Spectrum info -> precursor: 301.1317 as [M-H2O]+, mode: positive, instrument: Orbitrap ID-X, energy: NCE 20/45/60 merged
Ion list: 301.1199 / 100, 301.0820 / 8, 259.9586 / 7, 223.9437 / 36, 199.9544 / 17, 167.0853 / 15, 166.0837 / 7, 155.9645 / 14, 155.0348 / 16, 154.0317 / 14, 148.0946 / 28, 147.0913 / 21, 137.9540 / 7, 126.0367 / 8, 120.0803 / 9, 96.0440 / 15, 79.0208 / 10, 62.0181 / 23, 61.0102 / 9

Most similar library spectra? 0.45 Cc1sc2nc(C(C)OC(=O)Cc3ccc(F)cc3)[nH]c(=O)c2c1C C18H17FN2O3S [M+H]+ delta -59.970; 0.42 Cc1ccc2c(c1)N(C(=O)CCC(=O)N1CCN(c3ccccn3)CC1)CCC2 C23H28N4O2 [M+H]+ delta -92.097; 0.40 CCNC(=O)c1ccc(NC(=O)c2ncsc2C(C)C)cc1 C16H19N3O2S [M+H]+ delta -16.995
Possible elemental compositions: C18H17N5O (-1.6 ppm), C15H26FNOS2 (-3.7 ppm), C11H23F2NO7 (-4.5 ppm); 16 CHNOPSFCl formulas within 5 ppm
Best-fit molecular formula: C18H17N5O
What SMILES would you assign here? c1cccc(-c2c(C)nn3c(-n4ccnc4)cc(C)nc23)c1OC
So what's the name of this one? 7-(1H-imidazol-1-yl)-3-(2-methoxyphenyl)-2,5-dimethylpyrazolo[1,5-a]pyrimidine
